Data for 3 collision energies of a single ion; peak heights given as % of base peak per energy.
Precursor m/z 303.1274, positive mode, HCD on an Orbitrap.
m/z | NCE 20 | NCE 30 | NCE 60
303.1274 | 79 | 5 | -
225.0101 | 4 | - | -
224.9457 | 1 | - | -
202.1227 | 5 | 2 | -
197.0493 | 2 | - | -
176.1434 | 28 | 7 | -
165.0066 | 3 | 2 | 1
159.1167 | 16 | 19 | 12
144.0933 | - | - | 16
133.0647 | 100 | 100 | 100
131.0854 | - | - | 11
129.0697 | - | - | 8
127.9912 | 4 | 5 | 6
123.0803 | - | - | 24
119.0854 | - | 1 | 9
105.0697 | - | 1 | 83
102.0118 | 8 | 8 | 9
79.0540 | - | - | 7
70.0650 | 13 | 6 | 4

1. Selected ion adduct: [M+H]+
2. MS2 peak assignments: 176.1434 C12H18N+; 159.1167 C12H15+; 144.0933 C11H12+; 131.0854 C10H11+; 105.0697 C8H9+; 70.0650 C4H8N+
3. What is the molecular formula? C15H18N4OS
4. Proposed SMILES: c1nnsc1NC(=O)N1CCCC1c1cc(C)ccc1C
